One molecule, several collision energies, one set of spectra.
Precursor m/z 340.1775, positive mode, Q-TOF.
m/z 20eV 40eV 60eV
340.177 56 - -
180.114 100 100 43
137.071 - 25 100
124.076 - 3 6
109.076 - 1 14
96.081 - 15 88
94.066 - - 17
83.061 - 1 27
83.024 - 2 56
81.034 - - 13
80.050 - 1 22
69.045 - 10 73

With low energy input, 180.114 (C9H14N3O+) is the prominent product ion; with high energy input, 137.071 (C7H9N2O+) is.
adduct: [M+H]+
fragments: 180.114 C9H14N3O+, 137.071 C7H9N2O+, 109.076 C6H9N2+, 96.081 C6H10N+, 94.066 C6H8N+, 83.061 C4H7N2+, 83.024 C3H3N2O+, 81.034 C5H5O+
formula: C18H21N5O2
smiles: C1CN(CCC(=O)Nc2ccccc2C#N)CCC1c1nc(C)no1
